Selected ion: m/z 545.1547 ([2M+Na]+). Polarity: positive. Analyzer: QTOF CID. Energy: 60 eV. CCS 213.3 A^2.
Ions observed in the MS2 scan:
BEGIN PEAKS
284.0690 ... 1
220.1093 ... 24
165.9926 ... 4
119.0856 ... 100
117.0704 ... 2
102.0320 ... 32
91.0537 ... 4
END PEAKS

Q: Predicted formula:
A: C14H15NO2S
Q: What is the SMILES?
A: Cc1ccc(CS(=O)(=O)c2ccccn2)cc1C
